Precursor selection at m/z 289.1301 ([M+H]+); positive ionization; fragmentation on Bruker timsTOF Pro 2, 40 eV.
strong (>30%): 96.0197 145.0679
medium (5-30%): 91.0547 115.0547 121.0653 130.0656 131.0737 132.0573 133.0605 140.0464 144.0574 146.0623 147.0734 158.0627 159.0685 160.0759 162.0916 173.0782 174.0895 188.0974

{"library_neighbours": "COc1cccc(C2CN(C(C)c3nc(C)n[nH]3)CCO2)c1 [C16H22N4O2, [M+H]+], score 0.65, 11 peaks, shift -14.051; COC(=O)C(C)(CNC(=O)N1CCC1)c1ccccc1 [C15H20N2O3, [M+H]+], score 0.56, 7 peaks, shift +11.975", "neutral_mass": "288.1222", "formula": "C14H16N4O3", "fragments": "160.0759 C10H10NO+, 121.0653 C8H9O+, 96.0197 C3H2N3O+", "smiles": "COc1cccc(C2CN(C(=O)c3c[nH]nn3)CCO2)c1"}
